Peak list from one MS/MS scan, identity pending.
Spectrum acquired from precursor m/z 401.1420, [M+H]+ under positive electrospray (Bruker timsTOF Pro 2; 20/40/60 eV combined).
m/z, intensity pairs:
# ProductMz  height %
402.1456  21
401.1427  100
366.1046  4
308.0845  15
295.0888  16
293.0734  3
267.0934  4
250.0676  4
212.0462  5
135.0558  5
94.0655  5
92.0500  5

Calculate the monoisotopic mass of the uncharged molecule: 400.1336. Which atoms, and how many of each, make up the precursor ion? C23H18FN4O2+. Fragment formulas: 366.1046 C23H13FN3O+, 308.0845 C17H11FN3O2+, 295.0888 C17H12FN2O2+, 250.0676 C16H9FNO+, 212.0462 C11H6N3O2+, 135.0558 C7H7N2O+, 94.0655 C6H8N+, 92.0500 C6H6N+. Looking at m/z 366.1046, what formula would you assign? C23H13FN3O+. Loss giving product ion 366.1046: H5NO. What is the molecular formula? C23H17FN4O2. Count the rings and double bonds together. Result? 17. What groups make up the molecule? lactam; phenol; benzene ring; pyridine; pyrazole; aryl fluoride. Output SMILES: O=C1c2[nH]nc(-c3ccccc3O)c2C(c2ccc(F)cc2)N1Cc1cccnc1.
